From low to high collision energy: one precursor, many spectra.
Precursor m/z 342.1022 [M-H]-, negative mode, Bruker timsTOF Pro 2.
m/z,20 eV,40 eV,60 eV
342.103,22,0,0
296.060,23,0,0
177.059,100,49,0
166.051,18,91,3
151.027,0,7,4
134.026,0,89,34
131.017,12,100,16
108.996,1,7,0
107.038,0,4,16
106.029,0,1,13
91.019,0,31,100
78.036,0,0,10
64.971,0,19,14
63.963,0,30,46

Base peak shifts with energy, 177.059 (C7H13O3S-) first, then 91.019 (C6H3O-) at the top of the ramp.
Formula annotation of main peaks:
296.060 C13H14NO5S-, 177.059 C7H13O3S-, 166.051 C8H8NO3-, 134.026 C7H4NO2-, 131.017 C5H7O2S-, 107.038 C6H5NO-, 106.029 C6H4NO-, 91.019 C6H3O-
Top-ranked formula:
C15H21NO6S
Give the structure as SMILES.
CCOC(CS(=O)(=O)Nc1c(O)cccc1C(=O)OC)C1CC1
